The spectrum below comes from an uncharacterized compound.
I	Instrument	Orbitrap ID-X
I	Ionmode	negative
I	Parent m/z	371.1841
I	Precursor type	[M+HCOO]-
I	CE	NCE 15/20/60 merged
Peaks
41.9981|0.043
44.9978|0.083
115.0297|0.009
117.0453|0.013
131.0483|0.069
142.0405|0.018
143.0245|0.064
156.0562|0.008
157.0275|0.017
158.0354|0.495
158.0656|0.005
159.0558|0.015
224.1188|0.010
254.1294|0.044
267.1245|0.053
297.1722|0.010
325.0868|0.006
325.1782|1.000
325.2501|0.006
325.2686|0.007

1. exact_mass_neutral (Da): 326.1855
2. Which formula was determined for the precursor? C18H23N6O3-
3. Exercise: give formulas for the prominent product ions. 325.1782 C17H21N6O-; 41.9981 CNO-
4. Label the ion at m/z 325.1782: C17H21N6O-
5. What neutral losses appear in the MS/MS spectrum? CH2O2 (formic acid from the adduct) to 325.1782
6. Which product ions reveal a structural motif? 41.9981 = cyanate
7. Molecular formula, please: C17H22N6O
8. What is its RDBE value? 10
9. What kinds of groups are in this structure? urea, benzene ring, pyrrolidine
10. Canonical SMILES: CCn1nnnc1-c1cccc(NC(=O)N2CCC(C3CC3)C2)c1
